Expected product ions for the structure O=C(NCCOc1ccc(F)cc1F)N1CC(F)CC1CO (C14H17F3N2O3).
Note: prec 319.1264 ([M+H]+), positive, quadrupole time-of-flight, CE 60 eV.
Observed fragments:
w, ≤ 5 %: 100.076 [C5H10NO+]	101.020 [C5H3F2+]	129.015	113.020 [C6H3F2+]	114.029	127.035 [C7H5F2+]
m, 5–30 %: 80.050 [C5H6N+]	120.082 [C5H11FNO+]	82.029 [C4H4NO+]	109.045 [C7H6F+]
s, > 30 %: 82.066 [C5H8N+]	102.072 [C5H9FN+]
